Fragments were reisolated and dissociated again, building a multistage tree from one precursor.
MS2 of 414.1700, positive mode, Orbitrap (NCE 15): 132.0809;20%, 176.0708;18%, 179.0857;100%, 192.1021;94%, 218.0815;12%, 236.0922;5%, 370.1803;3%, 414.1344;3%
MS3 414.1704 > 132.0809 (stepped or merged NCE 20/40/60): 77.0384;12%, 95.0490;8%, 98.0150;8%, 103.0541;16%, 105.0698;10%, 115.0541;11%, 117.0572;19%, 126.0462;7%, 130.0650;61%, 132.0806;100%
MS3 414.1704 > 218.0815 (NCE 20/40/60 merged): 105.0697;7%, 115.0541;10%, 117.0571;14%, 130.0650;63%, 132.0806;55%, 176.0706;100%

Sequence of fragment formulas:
C26H24NO4+ -(C17H14O4)-> C9H10N+
C26H24NO4+ -(C14H12O)-> C12H12NO3+
{"adduct": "[M+H]+", "formula": "C26H23NO4", "smiles": "O=C(O)CC1Cc2ccccc2CN1C(=O)OCC1c2ccccc2-c2ccccc21"}
